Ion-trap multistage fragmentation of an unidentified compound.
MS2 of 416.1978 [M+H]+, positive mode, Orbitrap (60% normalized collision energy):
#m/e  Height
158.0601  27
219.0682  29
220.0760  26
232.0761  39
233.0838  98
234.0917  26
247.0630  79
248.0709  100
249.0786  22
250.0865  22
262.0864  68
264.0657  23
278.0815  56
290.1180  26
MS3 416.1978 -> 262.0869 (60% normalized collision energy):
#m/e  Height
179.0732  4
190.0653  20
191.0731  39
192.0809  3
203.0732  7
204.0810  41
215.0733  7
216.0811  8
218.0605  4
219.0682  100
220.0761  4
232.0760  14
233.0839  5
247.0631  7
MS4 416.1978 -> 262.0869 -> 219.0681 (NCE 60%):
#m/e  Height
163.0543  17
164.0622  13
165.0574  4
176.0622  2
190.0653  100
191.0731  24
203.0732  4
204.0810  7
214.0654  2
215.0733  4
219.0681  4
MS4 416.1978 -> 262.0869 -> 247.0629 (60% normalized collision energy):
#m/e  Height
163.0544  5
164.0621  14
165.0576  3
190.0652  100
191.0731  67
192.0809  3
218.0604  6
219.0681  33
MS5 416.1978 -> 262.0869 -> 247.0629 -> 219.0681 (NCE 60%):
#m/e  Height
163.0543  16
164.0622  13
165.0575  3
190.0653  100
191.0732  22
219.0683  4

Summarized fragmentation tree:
C25H26N3O3+ -(C8H14N2O)-> C17H12NO2+ -(C2H3O)-> C15H9NO+
C25H26N3O3+ -(C8H14N2O)-> C17H12NO2+ -(CH3)-> C16H9NO2+ -(CO)-> C15H9NO+
formula: C25H25N3O3
smiles: CCOc1cc(C(Nc2cc(C)ccn2)c2ccc3cccnc3c2O)ccc1OC
